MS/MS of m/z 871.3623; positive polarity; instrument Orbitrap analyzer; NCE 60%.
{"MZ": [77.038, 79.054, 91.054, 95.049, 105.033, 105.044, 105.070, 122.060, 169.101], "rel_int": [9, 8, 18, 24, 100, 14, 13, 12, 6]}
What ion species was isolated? [M+NH4]+. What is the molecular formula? C47H51NO14. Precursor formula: C47H55N2O14+. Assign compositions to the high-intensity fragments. 122.060 C7H8NO+, 105.033 C7H5O+, 95.049 C6H7O+, 91.054 C7H7+, 77.038 C6H5+.
